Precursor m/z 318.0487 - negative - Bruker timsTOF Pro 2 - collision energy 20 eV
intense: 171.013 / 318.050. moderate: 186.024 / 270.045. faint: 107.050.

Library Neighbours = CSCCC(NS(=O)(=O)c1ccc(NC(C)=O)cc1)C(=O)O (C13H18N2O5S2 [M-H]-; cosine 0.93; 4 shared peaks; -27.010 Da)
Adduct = [M-H]-
Formula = C12H17NO5S2
Fragments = 270.045 C11H12NO5S-, 186.024 C7H8NO3S-, 171.013 C7H7O3S-, 107.050 C7H7O-
Smiles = COc1ccccc1S(=O)(=O)NC(CCSC)C(=O)O
